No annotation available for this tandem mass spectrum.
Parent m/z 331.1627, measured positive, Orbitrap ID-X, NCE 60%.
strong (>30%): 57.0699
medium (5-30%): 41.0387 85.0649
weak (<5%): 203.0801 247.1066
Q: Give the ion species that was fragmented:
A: [M+H]+
Q: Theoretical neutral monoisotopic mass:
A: 330.1555
Q: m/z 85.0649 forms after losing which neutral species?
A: C11H13F3N2O
Q: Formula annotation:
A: C16H21F3N2O2
Q: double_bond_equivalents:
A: 6
Q: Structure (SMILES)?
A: c1(NC(=O)CC(C)C)cc(C(F)(F)F)ccc1N1CCOCC1
